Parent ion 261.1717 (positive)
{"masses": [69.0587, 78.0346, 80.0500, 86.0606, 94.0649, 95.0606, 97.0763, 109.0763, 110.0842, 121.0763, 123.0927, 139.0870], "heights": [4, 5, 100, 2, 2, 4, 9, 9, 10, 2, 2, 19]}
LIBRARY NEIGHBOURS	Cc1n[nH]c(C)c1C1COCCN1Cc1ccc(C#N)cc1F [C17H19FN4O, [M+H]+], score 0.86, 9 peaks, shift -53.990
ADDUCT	[M+H]+
CANDIDATE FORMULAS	C11H21FN4O2 (-1.7 ppm), C14H20N4O (+2.7 ppm), C9H20F4N4 (+7.7 ppm); 8 CHNOPSFCl formulas within 10 ppm
FORMULA	C14H20N4O
FRAGMENTS	139.0870 C7H11N2O+; 110.0842 C6H10N2+; 109.0763 C6H9N2+; 97.0763 C5H9N2+; 95.0606 C5H7N2+; 80.0500 C5H6N+; 78.0346 C5H4N+; 69.0587 C4H7N+
SMILES	Cc1n[nH]c(C)c1C1COCCN1Cc1cc[nH]c1
INSTRUMENT	Bruker timsTOF Pro 2
COLLISION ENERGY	60 eV
CCS	160.2
